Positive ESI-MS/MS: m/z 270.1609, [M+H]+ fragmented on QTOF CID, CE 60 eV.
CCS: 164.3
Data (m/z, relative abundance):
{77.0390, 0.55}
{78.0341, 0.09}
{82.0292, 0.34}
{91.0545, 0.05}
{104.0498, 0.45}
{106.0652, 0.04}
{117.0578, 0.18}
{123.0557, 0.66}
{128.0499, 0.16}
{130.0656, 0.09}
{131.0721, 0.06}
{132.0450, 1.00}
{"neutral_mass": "269.1528", "formula": "C16H19N3O", "groups": "amide, benzene ring, pyrazole", "smiles": "Cc1nn(C)cc1C(=O)N1CCCCc2ccccc21"}
